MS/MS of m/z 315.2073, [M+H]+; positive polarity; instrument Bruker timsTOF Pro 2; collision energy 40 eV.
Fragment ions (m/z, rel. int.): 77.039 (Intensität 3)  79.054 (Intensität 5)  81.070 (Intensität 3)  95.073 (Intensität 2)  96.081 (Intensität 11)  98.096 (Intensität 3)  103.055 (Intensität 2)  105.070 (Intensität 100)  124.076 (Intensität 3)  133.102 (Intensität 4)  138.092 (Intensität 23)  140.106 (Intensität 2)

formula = C19H26N2O2
smiles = CCC(C(=O)NC(C)Cc1ccccc1C)c1c(C)noc1C
name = 2-(3,5-dimethyl-1,2-oxazol-4-yl)-N-[1-(2-methylphenyl)propan-2-yl]butanamide
